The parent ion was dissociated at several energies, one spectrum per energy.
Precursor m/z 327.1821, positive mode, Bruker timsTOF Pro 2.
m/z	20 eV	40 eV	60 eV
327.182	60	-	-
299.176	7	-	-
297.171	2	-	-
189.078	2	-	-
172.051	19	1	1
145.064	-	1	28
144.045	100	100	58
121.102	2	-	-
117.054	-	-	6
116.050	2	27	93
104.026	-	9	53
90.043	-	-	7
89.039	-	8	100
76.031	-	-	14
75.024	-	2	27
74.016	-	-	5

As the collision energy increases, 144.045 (C9H6NO+) gives way to 89.039 (C7H5+) as the dominant ion.
1. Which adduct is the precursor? [M+H]+
2. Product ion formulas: 172.051 C9H6N3O+; 145.064 C10H9O+; 144.045 C9H6NO+; 116.050 C8H6N+; 89.039 C7H5+; 76.031 C6H4+; 75.024 C6H3+
3. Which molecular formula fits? C18H22N4O2
4. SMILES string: O=C(c1ccc(-n2ccnn2)cc1)N1CCCC1C1CCOCC1
